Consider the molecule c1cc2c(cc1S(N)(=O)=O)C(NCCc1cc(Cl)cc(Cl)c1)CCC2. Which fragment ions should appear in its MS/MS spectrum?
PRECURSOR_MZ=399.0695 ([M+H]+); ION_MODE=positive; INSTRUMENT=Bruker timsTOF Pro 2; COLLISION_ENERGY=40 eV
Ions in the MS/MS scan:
115.055:4[C9H7+] 128.062:3[C10H8+] 129.070:23[C10H9+] 130.078:100[C10H10+] 137.016:4[C8H6Cl+] 172.992:25[C8H7Cl2+] 190.019:5[C8H10Cl2N+] 210.059:48[C10H12NO2S+]
Collision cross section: 189.2
